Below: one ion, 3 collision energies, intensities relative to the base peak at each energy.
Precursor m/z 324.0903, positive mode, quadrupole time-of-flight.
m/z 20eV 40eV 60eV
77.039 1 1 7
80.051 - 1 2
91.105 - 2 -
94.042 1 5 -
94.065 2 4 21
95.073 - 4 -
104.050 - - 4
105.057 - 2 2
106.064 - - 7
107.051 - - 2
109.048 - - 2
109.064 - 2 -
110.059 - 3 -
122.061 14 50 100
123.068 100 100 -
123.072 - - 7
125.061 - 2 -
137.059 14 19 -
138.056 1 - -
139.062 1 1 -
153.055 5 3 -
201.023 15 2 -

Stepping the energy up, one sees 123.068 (C7H9NO+) lose its lead to 122.061 (C7H8NO+).
Selected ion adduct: [M+H]+
Give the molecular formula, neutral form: C15H17NO5S
Structure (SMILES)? COc1ccc(S(=O)(=O)Nc2ccc(C)c(O)c2)cc1OC
